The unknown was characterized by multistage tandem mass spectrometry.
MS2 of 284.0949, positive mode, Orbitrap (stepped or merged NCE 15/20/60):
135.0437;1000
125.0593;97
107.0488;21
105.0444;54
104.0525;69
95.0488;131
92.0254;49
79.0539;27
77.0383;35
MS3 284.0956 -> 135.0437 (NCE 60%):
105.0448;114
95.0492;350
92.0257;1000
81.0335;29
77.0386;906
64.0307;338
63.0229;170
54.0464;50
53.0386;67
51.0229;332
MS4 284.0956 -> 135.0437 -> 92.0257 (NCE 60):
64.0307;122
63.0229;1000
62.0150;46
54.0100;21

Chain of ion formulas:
C13H18NO4S+ -(C5H11NO2S)-> C8H7O2+ -(C2H3O)-> C6H4O+
{"adduct": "[M+H]+", "formula": "C13H17NO4S", "smiles": "COc1ccc(C(=O)NC(CCSC)C(=O)O)cc1"}
